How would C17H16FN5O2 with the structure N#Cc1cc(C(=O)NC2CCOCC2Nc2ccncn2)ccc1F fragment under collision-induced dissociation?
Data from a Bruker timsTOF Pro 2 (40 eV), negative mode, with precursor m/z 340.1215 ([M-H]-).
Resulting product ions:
# Large (30-100%)
100.0192 [C7H2N-], 120.0258 [C7H3FN-], 219.0887 [C10H11N4O2-]
# Medium (5-30%)
74.0034, 94.0410 [C4H4N3-]
# Small (0-5%)
146.0710 [C8H8N3-]
